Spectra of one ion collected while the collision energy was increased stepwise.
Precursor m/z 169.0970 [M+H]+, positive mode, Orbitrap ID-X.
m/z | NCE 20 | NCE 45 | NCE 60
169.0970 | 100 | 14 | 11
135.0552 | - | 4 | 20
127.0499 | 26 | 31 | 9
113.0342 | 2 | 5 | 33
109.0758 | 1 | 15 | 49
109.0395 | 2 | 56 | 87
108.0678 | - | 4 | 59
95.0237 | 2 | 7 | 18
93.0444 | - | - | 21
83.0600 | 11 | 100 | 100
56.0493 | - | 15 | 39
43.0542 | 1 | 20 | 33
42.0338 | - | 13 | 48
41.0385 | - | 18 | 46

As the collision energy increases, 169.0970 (C8H13N2O2+) gives way to 83.0600 (C4H7N2+) as the dominant ion.
Which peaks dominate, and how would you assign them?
135.0552 C7H7N2O+; 127.0499 C5H7N2O2+; 113.0342 C4H5N2O2+; 109.0758 C6H9N2+; 109.0395 C5H5N2O+; 108.0678 C6H8N2+; 95.0237 C4H3N2O+; 93.0444 C5H5N2+
Anyone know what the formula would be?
C8H12N2O2
Structure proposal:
Cc1[nH]nc(C(C)C)c1C(=O)O
